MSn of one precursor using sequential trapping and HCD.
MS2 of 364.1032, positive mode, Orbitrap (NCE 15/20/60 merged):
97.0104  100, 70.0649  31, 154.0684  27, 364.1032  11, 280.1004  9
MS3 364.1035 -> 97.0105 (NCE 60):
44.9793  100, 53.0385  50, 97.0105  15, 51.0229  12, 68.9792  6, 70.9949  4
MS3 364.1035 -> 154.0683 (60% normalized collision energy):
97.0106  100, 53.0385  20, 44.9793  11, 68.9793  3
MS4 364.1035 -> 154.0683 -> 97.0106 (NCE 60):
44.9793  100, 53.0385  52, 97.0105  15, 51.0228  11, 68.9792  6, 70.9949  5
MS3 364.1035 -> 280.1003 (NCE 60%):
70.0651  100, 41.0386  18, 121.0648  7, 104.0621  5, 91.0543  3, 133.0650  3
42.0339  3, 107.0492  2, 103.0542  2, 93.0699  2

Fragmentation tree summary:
C18H22NO3S2+ -(C13H17NO3S)-> C5H5S+
C18H22NO3S2+ -(C10H10O3S)-> C8H12NS+ -(C3H7N)-> C5H5S+
C18H22NO3S2+ -(C4H4S)-> C14H18NO3S+
Give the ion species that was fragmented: [M+H]+. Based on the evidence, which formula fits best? C18H21NO3S2. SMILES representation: CS(=O)(=O)c1ccc(CCC(=O)N(Cc2ccsc2)C2CC2)cc1.
